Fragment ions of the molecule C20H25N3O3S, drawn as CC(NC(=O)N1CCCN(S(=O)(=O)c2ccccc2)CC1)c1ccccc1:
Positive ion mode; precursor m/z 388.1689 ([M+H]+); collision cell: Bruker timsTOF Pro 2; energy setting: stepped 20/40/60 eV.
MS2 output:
Intense [>30%]: 241.101. Moderate [5-30%]: 77.039 [C6H5+] 99.092 [C5H11N2+] 105.071 [C8H9+] 141.001 [C6H5O2S+] 243.099 267.080 [C12H15N2O3S+] 284.107. Faint [<5%]: 68.050 [C4H6N+] 70.066 [C4H8N+] 85.076 [C4H9N2+] 126.080 [C6H10N2O+] 184.043 [C8H10NO2S+] 213.069 [C9H13N2O2S+] 239.049 [C10H11N2O3S+] 388.168 [C20H26N3O3S+].
